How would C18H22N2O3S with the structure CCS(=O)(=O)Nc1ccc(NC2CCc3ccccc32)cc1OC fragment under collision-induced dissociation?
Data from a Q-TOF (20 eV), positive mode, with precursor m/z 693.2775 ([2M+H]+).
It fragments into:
|m/z|intensidad|
|---|---|
|117.0705|10|
|138.0795|100|
|231.0812|54|
CCS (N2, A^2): 252.2
